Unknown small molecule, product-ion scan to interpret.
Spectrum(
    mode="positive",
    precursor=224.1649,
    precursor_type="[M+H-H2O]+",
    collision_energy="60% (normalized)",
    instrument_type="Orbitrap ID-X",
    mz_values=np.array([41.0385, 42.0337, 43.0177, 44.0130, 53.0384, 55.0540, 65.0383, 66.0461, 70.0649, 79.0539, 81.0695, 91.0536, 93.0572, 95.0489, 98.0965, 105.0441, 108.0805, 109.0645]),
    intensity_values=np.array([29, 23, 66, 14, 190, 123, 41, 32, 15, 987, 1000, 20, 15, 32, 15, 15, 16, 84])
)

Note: [M+H-H2O]+ assumed; M = 224.1649 + 17.0033 = 241.1682 Da.
Exactly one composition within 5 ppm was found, C13H23NO3, at +1.6 ppm and RDBE 3.
Here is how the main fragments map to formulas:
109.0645 C7H9O+, loss of C6H13NO
95.0489 C6H7O+, loss of C7H15NO
81.0695 C6H9+, loss of C7H13NO2
79.0539 C6H7+, loss of C7H15NO2
66.0461 C5H6+, loss of C8H16NO2
65.0383 C5H5+, loss of C8H17NO2
55.0540 C4H7+, loss of C9H15NO2
53.0384 C4H5+, loss of C9H17NO2
43.0177 C2H3O+, loss of C11H19NO
Bond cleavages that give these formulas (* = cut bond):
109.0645 *C(=O)C(C)=CC=CC
81.0695 *C(C)=CC=CC
79.0539 *C(C)=CC=CC
55.0540 *C(*)(C)CC
Based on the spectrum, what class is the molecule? Fatty Acyls / Fatty amides
The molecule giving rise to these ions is C(C)(O)(CC)C(CO)NC(=O)C(C)=CC=CC (C13H23NO3).
